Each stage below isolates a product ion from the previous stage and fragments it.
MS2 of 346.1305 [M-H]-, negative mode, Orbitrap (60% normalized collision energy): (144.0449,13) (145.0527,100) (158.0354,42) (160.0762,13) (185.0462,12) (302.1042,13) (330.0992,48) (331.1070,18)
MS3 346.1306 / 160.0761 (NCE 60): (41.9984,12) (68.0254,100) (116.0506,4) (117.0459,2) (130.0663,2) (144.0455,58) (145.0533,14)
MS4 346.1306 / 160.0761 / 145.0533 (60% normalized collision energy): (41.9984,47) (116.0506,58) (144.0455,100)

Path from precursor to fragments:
C19H16N5O2-, minus C9H6N4O gives C10H10NO-, minus CH3 gives C9H7NO-
FORMULA: C19H17N5O2
SMILES: CC1(C)C(=O)Nc2ccc(C(=O)Nc3ccc(-n4cnnc4)cc3)cc21
NAME: 3,3-dimethyl-2-oxo-N-[4-(4H-1,2,4-triazol-4-yl)phenyl]-2,3-dihydro-1H-indole-5-carboxamide
